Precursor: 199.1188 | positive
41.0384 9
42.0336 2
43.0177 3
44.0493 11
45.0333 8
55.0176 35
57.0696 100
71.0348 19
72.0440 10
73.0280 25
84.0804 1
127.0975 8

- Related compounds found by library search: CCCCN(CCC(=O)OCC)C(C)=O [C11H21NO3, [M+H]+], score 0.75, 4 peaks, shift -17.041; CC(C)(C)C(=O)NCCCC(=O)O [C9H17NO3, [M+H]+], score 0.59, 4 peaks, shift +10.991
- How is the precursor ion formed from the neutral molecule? [M+H]+
- Formula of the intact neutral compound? C8H14N4O2
- Peak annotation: 73.0280 C3H5O2+, 57.0696 C4H9+, 55.0176 C3H3O+
- SMILES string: CC(C)(C)c1nnnn1C(C)C(=O)O
- Title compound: 2-(5-tert-butyl-1H-1,2,3,4-tetrazol-1-yl)propanoic acid
- Instrument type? Orbitrap ID-X
- Energy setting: 60% (normalized)
